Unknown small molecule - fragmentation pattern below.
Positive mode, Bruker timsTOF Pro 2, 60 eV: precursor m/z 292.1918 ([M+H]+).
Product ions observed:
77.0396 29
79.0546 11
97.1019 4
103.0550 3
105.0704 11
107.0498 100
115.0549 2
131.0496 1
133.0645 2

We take [M+H]+, so the intact neutral weighs 292.1918 - 1.0073 = 291.1845 Da.
Formula: C17H25NO3, +3.7 ppm, RDBE 6 (one of 10 candidates at 10 ppm).
Identify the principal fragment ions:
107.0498 C7H7O+, loss of C10H19NO2; hydroxybenzyl
105.0704 C8H9+, loss of C9H17NO3
97.1019 C7H13+, loss of C10H13NO3
79.0546 C6H7+, loss of C11H19NO3
77.0396 C6H5+, loss of C11H21NO3; phenyl
Fragment-to-structure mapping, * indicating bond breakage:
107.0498 *Cc1ccc(O)cc1
97.1019 *C1CCCCCC1
79.0546 *c1ccc(*)cc1
77.0396 *c1ccc(*)cc1
We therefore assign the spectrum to O=C(NC(CO)Cc1ccc(O)cc1)C1CCCCCC1, a compound of formula C17H25NO3.
